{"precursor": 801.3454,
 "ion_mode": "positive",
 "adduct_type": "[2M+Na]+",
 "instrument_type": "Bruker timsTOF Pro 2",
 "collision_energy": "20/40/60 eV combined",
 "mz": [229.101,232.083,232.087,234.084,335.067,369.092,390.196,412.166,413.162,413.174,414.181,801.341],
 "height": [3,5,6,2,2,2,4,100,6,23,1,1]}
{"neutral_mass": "389.1773", "formula": "C20H27N3O3S", "fragments": "412.166 C20H27N3NaO3S+", "smiles": "COc1ccc(-c2nc(C)c(C(C)NC(=O)N3CCC(C)(O)CC3)s2)cc1"}
